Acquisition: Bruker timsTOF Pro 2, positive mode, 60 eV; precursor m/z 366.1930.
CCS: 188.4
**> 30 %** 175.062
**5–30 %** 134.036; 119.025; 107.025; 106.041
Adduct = [M+H]+
Precursor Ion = C20H24N5O2+
Fragments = 175.062 C8H7N4O+
Formula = C20H23N5O2
Smiles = COc1cccc(CC2CCCN2C(=O)Nc2ccc3nc(C)nn3c2)c1
